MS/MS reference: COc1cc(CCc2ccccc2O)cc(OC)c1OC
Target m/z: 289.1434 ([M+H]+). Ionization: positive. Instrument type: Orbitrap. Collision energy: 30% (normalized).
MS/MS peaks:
<peaks>
{93.0695, 56} (C7H9+)
{121.0644, 1000} (C8H9O+)
{165.0544, 25} (C9H9O3+)
{167.0703, 58} (C9H11O3+)
{180.0780, 154} (C10H12O3+)
{195.1015, 398} (C11H15O3+)
</peaks>
